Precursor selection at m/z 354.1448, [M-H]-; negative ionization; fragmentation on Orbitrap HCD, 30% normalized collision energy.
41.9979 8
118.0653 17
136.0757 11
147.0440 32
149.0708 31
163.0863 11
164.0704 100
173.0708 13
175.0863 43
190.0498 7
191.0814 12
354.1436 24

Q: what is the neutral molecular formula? C19H21N3O4
Product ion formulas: 191.0814 C10H11N2O2-; 175.0863 C10H11N2O-; 173.0708 C10H9N2O-; 164.0704 C9H10NO2-; 163.0863 C9H11N2O-; 149.0708 C8H9N2O-; 136.0757 C8H10NO-; 118.0653 C8H8N-
Report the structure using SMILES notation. O=C(Cn1nc2c(cc1=O)CCCC2)NC(Cc1ccccc1)C(=O)O
